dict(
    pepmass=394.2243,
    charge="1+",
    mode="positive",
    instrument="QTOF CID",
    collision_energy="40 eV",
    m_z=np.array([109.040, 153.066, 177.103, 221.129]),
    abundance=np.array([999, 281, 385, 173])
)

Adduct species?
[M+H]+
Determine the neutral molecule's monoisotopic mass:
393.2165
Give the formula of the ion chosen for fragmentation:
C22H28N5O2+
Precursor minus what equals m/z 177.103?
C12H15N3O
What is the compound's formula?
C22H27N5O2
In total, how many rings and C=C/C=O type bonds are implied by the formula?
12
Annotation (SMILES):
c1ccc(C)c(-c2cc(NC(=O)c3cnn(C4CCCC4)c3C)n(CCO)n2)c1
